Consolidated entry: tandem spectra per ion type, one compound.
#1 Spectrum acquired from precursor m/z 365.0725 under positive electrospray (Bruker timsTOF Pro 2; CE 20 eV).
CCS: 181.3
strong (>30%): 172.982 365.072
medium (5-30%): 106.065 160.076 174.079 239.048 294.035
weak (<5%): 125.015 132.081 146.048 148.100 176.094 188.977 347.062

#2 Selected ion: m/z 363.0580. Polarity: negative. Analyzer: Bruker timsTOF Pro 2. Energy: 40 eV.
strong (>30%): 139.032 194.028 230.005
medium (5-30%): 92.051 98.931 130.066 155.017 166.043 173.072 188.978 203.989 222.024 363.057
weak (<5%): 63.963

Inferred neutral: 364.0652 from 365.0725 as [M+H]+, 364.0653 from 363.0580 as [M-H]-
1. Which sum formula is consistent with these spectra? C17H17ClN2O3S
2. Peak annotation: from the [M-H]- precursor, 230.005 C9H9ClNO2S-, 194.028 C9H8NO2S-, 173.072 C10H9N2O-, 155.017 C7H7O2S-, 92.051 C6H6N-
3. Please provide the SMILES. Cc1cccc(S(=O)(=O)NC2CCN(c3ccccc3)C2=O)c1Cl
